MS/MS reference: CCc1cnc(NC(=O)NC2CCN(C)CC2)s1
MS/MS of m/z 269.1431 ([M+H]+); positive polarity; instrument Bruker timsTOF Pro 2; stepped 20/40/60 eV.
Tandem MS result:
70.0657 [104] = C4H8N+ / 87.0262 [47] / 96.0817 [43] = C6H10N+ / 98.0970 [542] = C6H12N+ / 102.0376 [34] / 115.1238 [200] = C6H15N2+ / 129.0492 [582] = C5H9N2S+ / 140.0040 [48] = C5H4N2OS+ / 141.1030 [999] = C7H13N2O+ / 155.0282 [730] = C6H7N2OS+ / 157.0242 [47] / 269.1442 [75] = C12H21N4OS+
